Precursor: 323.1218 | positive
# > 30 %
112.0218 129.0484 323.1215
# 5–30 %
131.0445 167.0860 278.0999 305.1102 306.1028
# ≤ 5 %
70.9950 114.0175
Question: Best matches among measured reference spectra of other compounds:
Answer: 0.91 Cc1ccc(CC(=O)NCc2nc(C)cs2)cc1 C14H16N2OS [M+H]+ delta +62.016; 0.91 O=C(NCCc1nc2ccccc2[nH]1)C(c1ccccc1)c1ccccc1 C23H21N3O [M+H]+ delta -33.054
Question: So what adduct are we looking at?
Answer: [M+H]+
Question: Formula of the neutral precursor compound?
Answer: C19H18N2OS
Question: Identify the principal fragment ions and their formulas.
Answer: 305.1102 C19H17N2S+, 167.0860 C13H11+, 129.0484 C5H9N2S+, 112.0218 C5H6NS+
Question: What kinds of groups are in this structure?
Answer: amide; benzene ring; thiazole
Question: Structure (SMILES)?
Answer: c1(-c2ccc(CC(=O)NCc3csc(C)n3)cc2)ccccc1
Question: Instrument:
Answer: Bruker timsTOF Pro 2
Question: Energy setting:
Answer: 20 eV
Question: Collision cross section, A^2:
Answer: 185.2
